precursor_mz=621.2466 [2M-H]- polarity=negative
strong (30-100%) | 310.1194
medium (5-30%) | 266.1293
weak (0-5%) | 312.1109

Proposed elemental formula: C17H17N3O3
Assigned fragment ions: 310.1194 C17H16N3O3-, 266.1293 C16H16N3O-
Compound: (2R)-1-(2-phenylpyrimidine-5-carbonyl)piperidine-2-carboxylic acid
Deduced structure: O=C(O)C1CCCCN1C(=O)c1cnc(-c2ccccc2)nc1
MS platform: Bruker timsTOF Pro 2
Collision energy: 20 eV
Collision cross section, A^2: 241.0
